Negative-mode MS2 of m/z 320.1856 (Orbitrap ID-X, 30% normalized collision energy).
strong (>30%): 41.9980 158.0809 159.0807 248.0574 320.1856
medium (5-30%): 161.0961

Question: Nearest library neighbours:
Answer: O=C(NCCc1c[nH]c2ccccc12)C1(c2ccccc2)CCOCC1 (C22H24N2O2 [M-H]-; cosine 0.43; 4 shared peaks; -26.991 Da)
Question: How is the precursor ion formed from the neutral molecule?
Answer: [M-H]-
Question: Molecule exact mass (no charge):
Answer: 321.1940
Question: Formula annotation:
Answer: C18H27NO4
Question: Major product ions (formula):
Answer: 161.0961 C11H13O-; 159.0807 C11H11O-; 158.0809 C7H12NO3-; 41.9980 CNO-
Question: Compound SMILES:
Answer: COCCC(C)(O)CNC(=O)C1(c2ccccc2)CCOCC1
Question: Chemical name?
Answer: N-(2-hydroxy-4-methoxy-2-methylbutyl)-4-phenyloxane-4-carboxamide
